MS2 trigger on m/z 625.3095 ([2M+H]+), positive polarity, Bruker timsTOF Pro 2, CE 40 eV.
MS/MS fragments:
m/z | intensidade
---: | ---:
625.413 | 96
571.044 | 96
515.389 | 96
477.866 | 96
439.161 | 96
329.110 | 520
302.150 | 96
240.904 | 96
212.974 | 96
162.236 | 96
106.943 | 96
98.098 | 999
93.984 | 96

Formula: C15H24N2O3S
Fragments: 98.098 C6H12N+
Name: N-[1-(aminomethyl)cyclopentyl]-1-[2-(methoxymethyl)phenyl]methanesulfonamide
Smiles: COCc1ccccc1CS(=O)(=O)NC1(CN)CCCC1
